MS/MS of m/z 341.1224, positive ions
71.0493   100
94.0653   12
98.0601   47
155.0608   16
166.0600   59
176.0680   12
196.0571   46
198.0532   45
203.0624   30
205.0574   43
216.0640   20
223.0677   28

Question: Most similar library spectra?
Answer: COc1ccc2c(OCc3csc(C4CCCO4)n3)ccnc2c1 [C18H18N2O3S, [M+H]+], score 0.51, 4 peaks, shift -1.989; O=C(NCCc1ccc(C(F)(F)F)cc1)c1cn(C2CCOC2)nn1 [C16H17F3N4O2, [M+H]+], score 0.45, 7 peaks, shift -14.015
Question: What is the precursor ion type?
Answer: [M+H]+
Question: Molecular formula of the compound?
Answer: C15H15F3N4O2
Question: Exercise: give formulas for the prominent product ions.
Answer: 176.0680 C8H9F3N+; 166.0600 C7H8N3O2+; 71.0493 C4H7O+
Question: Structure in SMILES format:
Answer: Cc1ccc(C(F)(F)F)cc1NC(=O)c1cn(C2CCOC2)nn1
Question: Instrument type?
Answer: Bruker timsTOF Pro 2
Question: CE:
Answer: 40 eV
Question: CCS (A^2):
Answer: 168.2
